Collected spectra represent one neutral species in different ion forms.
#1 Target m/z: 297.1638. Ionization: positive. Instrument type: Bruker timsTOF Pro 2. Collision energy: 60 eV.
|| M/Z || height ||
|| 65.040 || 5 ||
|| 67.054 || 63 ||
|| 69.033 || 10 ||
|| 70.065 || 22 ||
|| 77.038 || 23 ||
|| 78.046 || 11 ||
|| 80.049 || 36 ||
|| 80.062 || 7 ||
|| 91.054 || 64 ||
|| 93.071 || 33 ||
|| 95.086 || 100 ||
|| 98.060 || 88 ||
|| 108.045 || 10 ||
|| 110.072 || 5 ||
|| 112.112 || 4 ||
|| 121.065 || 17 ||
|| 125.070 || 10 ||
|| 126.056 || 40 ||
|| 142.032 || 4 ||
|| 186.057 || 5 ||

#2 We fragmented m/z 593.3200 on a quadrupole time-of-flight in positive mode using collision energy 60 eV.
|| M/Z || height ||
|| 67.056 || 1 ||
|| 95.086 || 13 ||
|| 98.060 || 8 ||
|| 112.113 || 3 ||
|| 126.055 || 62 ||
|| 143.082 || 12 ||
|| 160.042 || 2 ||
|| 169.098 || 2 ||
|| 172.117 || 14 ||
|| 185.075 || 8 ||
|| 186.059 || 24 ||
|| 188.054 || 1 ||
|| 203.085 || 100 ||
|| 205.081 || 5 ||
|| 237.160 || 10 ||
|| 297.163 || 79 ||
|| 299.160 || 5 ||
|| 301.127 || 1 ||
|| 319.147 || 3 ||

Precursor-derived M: 296.1565 from 297.1638 as [M+H]+, 296.1564 from 593.3200 as [2M+H]+.
1. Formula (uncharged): C15H24N2O2S
2. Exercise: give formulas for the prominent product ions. from the [2M+H]+ precursor, 297.163 C15H25N2O2S+; 203.085 C8H15N2O2S+; 186.059 C8H12NO2S+; 172.117 C9H18NS+; 126.055 C6H8NO2+
3. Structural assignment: O=C(C1CCNC(=O)C1)N1CCSC2(CCCCC2)C1
4. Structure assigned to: 4-{1-thia-4-azaspiro[5.5]undecane-4-carbonyl}piperidin-2-one
